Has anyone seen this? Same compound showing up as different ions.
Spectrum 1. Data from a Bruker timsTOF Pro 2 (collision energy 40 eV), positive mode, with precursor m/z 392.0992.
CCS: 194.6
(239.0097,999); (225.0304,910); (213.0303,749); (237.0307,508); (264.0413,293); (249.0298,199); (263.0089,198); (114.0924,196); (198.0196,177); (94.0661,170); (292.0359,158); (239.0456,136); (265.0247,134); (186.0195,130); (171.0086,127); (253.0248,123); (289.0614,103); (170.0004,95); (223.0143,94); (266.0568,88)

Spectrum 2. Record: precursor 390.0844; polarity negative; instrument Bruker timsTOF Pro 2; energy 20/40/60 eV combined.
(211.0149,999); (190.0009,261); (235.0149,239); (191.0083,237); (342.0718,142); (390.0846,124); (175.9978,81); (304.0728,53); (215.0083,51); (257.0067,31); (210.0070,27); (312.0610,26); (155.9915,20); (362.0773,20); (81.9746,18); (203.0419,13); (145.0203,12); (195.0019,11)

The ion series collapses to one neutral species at 391.0919 from 392.0992 as [M+H]+, 391.0917 from 390.0844 as [M-H]-.
Formula	C17H15F2N5O2S
Fragments	from the [M-H]- precursor, 211.0149 C9H5F2N2S-, 191.0083 C9H4FN2S-, 175.9978 C9H3FNS-
Smiles	CC1(Cn2cc(C(=O)Nc3nc(-c4cc(F)ccc4F)cs3)nn2)COC1
